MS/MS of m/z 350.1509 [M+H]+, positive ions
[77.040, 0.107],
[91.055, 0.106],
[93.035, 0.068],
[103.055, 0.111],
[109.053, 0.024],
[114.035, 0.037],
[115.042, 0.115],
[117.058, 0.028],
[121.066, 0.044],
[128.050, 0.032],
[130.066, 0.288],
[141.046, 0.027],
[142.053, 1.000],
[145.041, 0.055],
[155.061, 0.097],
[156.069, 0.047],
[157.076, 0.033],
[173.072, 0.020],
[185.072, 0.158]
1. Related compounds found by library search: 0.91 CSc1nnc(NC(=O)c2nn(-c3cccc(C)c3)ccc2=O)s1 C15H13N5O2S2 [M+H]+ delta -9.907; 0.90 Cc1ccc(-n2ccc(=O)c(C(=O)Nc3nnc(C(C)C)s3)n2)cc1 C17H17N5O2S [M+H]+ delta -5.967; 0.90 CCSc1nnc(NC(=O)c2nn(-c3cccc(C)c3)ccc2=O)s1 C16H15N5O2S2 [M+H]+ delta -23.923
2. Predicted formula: C20H19N3O3
3. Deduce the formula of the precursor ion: C20H20N3O3+
4. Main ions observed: 185.072 C11H9N2O+, 142.053 C9H6N2+, 103.055 C8H7+
5. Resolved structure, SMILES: CCOc1ccc(NC(=O)c2nn(-c3ccc(C)cc3)ccc2=O)cc1
6. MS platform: Bruker timsTOF Pro 2
7. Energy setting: 60 eV
8. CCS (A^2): 191.3
